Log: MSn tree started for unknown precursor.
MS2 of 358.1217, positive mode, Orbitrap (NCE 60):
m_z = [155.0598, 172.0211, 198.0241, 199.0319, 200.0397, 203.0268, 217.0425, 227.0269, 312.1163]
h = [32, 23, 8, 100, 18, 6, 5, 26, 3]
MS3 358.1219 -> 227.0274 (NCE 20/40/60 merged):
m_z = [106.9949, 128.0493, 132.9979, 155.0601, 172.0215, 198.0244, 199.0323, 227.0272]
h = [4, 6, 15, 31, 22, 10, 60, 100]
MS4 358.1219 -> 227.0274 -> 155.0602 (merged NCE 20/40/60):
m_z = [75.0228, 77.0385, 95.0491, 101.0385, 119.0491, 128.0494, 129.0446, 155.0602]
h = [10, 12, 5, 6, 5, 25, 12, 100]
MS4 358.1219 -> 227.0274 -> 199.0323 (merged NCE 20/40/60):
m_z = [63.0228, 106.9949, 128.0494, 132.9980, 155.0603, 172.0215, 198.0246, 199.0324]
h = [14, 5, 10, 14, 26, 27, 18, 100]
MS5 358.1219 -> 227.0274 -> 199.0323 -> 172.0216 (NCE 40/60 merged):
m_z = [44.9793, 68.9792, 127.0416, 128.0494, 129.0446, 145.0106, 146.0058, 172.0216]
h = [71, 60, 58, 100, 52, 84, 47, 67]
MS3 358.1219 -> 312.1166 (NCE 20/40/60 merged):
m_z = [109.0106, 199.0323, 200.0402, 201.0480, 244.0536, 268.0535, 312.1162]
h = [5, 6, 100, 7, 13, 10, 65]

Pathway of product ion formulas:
C18H20N3O3S+ -(C6H13NO2)-> C12H7N2OS+ -(CO)-> C11H7N2S+ -(CHN)-> C10H6NS+
C18H20N3O3S+ -(CH2O2)-> C17H18N3OS+
Which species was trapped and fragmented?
[M+H]+
Give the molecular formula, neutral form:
C18H19N3O3S
Write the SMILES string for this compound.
CCC(C)C(NC(=O)c1ccc2nc(-n3cccc3)sc2c1)C(=O)O
